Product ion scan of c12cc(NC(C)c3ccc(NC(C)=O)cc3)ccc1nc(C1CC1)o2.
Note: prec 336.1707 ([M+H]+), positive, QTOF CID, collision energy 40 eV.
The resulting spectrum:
(201.103,18.0) = C12H13N2O+ / (175.087,36.6) = C10H11N2O+ / (174.079,33.1) = C10H10N2O+ / (162.091,13.4) = C10H12NO+ / (160.063,3.0) = C9H8N2O+ / (159.055,5.2) = C9H7N2O+ / (147.055,3.8) = C8H7N2O+ / (145.077,2.1) = C9H9N2+ / (121.065,8.4) / (120.081,100.0) = C8H10N+ / (108.045,3.0) / (106.066,4.7) = C7H8N+ / (103.055,2.2) = C8H7+ / (80.050,11.5)
